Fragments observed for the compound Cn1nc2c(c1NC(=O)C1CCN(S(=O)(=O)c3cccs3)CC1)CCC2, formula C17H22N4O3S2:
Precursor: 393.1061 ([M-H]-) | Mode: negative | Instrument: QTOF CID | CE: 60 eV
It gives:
strong (>30%): 77.966 82.997 161.969
medium (5-30%): 136.088 146.958
Collision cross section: 187.2
